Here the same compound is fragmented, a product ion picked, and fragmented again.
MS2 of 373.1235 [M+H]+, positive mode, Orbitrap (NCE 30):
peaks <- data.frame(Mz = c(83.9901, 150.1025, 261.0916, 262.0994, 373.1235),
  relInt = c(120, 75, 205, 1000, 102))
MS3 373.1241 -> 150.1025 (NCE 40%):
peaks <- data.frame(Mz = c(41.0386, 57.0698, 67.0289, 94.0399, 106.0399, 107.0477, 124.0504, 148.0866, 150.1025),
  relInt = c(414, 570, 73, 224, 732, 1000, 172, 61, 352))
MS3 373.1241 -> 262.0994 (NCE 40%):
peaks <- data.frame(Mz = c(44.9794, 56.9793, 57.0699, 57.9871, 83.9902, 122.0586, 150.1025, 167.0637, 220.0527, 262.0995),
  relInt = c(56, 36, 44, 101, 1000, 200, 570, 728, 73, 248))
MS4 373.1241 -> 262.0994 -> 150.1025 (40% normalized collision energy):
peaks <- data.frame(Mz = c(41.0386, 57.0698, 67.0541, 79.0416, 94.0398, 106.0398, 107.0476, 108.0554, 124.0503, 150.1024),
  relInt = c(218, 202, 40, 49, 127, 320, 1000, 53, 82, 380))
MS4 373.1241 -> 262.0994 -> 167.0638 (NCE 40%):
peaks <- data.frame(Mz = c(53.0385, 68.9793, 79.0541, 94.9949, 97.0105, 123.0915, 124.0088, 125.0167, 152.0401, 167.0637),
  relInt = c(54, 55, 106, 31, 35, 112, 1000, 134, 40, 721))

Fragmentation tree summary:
C17H18FN6OS+ -(C6H4FO)-> C11H14N6S+
FORMULA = C17H17FN6OS
SMILES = CC(C)Cc1cc(-c2nn3c(COc4ccc(F)cc4)nnc3s2)n[nH]1
NAME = 4-fluorophenyl [6-(3-isobutyl-1H-pyrazol-5-yl)[1,2,4]triazolo[3,4-b][1,3,4]thiadiazol-3-yl]methyl ether
